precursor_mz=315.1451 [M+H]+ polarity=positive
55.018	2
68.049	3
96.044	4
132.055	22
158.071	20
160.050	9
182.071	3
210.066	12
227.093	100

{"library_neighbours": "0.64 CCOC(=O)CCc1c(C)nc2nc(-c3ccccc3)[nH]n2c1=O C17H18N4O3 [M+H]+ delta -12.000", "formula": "C16H18N4O3", "precursor_ion": "C16H19N4O3+", "fragments": "227.093 C12H11N4O+, 210.066 C12H8N3O+, 96.044 C5H6NO+", "groups": "ester, benzene ring, imidazole, pyrazole", "smiles": "CCOC(=O)CCc1c(C)[nH]n(-c2nc3ccccc3[nH]2)c1=O", "instrument": "Orbitrap ID-X", "collision_energy": "NCE 60"}
